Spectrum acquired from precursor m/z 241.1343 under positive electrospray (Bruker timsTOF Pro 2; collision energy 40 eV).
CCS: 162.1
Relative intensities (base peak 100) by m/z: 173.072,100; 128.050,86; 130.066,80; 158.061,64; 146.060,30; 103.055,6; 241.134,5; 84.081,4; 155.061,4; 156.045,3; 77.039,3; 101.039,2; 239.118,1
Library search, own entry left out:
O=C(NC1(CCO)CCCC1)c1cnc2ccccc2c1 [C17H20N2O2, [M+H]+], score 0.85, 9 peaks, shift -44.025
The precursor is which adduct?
[M+H]+
Predicted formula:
C15H16N2O
Identify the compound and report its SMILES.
O=C(NC1CCCC1)c1cnc2ccccc2c1
